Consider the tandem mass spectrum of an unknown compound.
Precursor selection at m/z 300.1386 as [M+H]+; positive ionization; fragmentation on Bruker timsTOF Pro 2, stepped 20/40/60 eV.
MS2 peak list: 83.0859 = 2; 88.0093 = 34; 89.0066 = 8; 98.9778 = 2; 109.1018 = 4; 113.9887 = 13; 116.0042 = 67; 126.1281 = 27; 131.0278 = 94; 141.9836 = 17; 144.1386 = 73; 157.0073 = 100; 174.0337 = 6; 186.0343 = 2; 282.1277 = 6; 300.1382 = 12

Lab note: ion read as [M+H]+, so M = 300.1386 - 1.0073 = 299.1313 Da.
10 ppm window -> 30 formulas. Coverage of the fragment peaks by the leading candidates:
C10H22FN3O4S -0.6 ppm, 66%
C13H21N3O3S +3.2 ppm, 98%
C12H23ClFNO4 +4.5 ppm, 53%
C8H22ClN7OS +6.1 ppm, 98%
C8H19F2N7OS -8.9 ppm, 70%
Rather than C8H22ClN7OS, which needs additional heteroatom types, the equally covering C13H21N3O3S is selected (+3.2 ppm, RDBE 5).
The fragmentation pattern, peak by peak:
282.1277 C13H20N3O2S+, loss of water (H2O)
157.0073 C5H5N2O2S+, loss of C8H17NO
144.1386 C8H18NO+, loss of C5H4N2O2S
141.9836 C4H2N2O2S+, loss of C9H20NO
131.0278 C4H7N2OS+, loss of C9H15NO2
126.1281 C8H16N+, loss of C5H6N2O3S
116.0042 C3H4N2OS+, loss of C10H18NO2
113.9887 C3H2N2OS+, loss of C10H20NO2
88.0093 C2H4N2S+, loss of C11H18NO3
Formula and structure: C13H21N3O3S; COc1cnc(NC(=O)NCC(O)C2CCCCC2)s1
